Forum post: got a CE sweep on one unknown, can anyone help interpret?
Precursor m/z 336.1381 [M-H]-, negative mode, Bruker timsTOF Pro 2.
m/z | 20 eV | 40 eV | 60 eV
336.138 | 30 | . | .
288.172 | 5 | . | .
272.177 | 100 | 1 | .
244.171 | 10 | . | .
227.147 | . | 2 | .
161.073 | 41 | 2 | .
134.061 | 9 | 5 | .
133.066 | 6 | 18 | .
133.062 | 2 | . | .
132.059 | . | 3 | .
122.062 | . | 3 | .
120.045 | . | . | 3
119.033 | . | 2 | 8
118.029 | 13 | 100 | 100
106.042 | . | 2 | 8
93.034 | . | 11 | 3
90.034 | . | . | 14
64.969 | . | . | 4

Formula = C16H23N3O3S
Smiles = NC1(CNS(=O)(=O)Cc2noc3ccccc23)CCCCCC1
